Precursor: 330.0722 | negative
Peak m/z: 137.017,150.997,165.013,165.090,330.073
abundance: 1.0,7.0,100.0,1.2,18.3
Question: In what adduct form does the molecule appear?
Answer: [M-H]-
Question: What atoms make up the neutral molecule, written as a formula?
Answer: C16H14FN3O2S
Question: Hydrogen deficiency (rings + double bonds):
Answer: 11
Question: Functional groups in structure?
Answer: amide, benzene ring, thiophene, pyrimidine, aryl fluoride
Question: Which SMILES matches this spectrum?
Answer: O=C(Cn1cnc2ccsc2c1=O)NCCc1ccc(F)cc1
Question: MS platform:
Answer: Bruker timsTOF Pro 2
Question: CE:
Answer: 20 eV
Question: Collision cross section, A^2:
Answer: 177.3
